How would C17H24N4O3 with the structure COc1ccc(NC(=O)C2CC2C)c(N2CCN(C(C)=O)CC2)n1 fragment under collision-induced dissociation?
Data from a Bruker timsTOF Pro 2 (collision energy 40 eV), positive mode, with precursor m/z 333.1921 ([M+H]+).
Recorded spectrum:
83.050|82, 151.075|24, 166.098|53, 192.114|12, 208.109|23, 209.141|100, 230.129|19, 251.151|45.
CCS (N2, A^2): 181.1
